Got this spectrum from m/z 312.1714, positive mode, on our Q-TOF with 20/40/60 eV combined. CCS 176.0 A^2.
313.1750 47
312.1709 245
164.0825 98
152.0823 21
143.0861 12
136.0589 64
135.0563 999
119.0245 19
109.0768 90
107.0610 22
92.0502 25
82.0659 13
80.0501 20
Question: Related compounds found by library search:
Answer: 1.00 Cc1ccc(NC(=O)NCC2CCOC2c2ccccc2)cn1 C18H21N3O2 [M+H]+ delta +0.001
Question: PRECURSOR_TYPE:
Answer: [M+H]+
Question: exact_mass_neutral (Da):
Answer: 311.1634
Question: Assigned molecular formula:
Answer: C18H21N3O2
Question: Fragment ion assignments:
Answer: 164.0825 C8H10N3O+, 135.0563 C7H7N2O+, 109.0768 C6H9N2+
Question: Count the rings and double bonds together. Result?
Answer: 10
Question: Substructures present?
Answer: urea, benzene ring, pyridine
Question: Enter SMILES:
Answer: Cc1cncc(NC(=O)NCC2CCOC2c2ccccc2)c1
